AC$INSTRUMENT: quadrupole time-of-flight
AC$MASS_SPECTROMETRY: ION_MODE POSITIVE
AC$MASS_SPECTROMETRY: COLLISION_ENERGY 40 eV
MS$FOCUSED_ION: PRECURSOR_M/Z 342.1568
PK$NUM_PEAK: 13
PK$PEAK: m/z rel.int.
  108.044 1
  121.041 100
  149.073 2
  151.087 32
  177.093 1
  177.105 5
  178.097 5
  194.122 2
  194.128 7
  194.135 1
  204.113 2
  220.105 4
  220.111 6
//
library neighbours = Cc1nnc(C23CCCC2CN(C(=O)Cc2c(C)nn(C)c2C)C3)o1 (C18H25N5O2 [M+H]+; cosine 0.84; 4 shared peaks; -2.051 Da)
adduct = [M+H]+
neutral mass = 341.1488
candidate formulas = C17H19N5O3 (+2.2 ppm), C11H21F2N5O5 (-4.5 ppm), C9H24ClN9OS (-5.2 ppm); 43 CHNOPSFCl formulas within 10 ppm
formula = C17H19N5O3
fragments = 194.128 C10H16N3O+; 178.097 C9H12N3O+; 151.087 C8H11N2O+; 121.041 C6H5N2O+
smiles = COc1ccnc(N2CCN(C(=O)C(=O)Nc3cccnc3)CC2)c1
